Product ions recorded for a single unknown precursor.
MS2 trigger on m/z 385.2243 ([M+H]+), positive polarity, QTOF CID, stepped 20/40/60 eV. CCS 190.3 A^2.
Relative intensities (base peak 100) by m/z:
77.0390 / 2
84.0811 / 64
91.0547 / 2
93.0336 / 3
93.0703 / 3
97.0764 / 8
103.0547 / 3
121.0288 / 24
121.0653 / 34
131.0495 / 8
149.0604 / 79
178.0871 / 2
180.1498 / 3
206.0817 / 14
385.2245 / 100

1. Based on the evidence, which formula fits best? C21H28N4O3
2. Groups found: amide; benzene ring; piperidine; imidazole
3. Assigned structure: CCOc1ccccc1C(=O)NCC(=O)N1CCCC(n2ccnc2CC)C1
4. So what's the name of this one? 2-ethoxy-N-{2-[3-(2-ethyl-1H-imidazol-1-yl)piperidin-1-yl]-2-oxoethyl}benzamide
